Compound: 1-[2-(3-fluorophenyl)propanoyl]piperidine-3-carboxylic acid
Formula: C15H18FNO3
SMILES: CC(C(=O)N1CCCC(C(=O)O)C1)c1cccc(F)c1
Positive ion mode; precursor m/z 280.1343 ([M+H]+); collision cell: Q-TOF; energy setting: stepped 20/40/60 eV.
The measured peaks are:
m/z 280.1349 (45), 262.1241 (23), 234.1296 (22), 130.0869 (61), 123.0610 (100), 112.0763 (36), 103.0549 (64), 84.0812 (30), 77.0392 (19).
Collision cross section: 160.2
